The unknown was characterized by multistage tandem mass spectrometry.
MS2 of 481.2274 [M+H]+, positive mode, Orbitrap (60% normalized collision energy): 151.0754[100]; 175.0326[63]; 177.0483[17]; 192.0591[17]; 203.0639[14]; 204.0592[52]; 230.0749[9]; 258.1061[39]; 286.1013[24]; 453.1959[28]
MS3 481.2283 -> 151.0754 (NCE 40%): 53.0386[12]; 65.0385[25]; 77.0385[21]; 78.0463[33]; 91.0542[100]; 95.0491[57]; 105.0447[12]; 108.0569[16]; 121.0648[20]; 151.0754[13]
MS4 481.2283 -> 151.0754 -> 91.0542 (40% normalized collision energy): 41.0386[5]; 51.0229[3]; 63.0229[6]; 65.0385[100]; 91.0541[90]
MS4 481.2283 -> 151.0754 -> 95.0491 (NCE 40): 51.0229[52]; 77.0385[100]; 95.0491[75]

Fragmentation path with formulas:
C26H33N4O3S+ -(C17H22N4OS)-> C9H11O2+ -(C2H4O2)-> C7H7+
C26H33N4O3S+ -(C17H22N4OS)-> C9H11O2+ -(C3H4O)-> C6H7O+
Formula	C26H32N4O3S
Smiles	COc1cc(CNC(=O)C2CCN(c3nc(C4CCC4)nc4csc(C)c34)CC2)cc(OC)c1
Name	1-{2-CYCLOBUTYL-5-METHYLTHIENO[3,4-D]PYRIMIDIN-4-YL}-N-[(3,5-DIMETHOXYPHENYL)METHYL]PIPERIDINE-4-CARBOXAMIDE
